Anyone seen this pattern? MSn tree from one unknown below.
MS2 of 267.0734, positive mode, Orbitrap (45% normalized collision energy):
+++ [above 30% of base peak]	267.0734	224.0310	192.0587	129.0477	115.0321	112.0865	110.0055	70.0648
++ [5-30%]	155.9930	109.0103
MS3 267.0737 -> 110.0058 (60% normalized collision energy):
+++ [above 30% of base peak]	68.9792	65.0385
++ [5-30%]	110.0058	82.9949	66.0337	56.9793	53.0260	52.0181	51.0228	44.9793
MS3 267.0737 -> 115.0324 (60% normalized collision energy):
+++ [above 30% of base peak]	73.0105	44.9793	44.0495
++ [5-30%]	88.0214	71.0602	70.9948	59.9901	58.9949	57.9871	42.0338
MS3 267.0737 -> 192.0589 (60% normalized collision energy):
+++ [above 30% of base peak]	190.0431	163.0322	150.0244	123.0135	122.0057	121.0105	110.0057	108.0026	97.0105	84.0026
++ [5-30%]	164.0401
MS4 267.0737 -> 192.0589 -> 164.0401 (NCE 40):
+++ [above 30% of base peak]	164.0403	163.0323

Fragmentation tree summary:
C11H15N4S2+ -(C6H11N3S)-> C5H4NS+
C11H15N4S2+ -(C7H8N2S)-> C4H7N2S+
C11H15N4S2+ -(C2H5NS)-> C9H10N3S+ -(CH2N)-> C8H8N2S+
Adduct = [M+H]+
Formula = C11H14N4S2
Smiles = c1csc(C2=NN=C(N3CCNCC3)SC2)c1
Name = ZERENEX ZXG007313
